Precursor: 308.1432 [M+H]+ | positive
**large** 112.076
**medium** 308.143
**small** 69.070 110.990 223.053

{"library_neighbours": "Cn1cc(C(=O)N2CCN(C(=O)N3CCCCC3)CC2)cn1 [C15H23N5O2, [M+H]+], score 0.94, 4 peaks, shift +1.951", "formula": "C15H21N3O2S", "groups": "amide; urea; piperidine; piperazine; thiophene", "smiles": "O=C(c1cccs1)N1CCN(C(=O)N2CCCCC2)CC1", "instrument": "Bruker timsTOF Pro 2", "collision_energy": "20 eV", "ccs": "165.3"}
